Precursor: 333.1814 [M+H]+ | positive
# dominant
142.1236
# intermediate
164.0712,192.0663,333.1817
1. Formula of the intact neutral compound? C18H24N2O4
2. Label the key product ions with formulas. 192.0663 C10H10NO3+; 164.0712 C9H10NO2+; 142.1236 C8H16NO+
3. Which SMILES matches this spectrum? O=C(COc1ccccc1)NCC(=O)N1CCCC2(CCOC2)C1
4. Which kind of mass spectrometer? Bruker timsTOF Pro 2
5. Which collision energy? 20 eV
6. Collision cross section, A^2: 178.1
